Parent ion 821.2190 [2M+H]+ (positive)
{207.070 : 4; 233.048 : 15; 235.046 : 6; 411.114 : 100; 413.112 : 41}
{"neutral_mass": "410.1058", "formula": "C20H16ClFN6O", "precursor_ion": "C40H33Cl2F2N12O2+", "instrument": "Bruker timsTOF Pro 2", "collision_energy": "20/40/60 eV combined", "ccs": "283.1"}
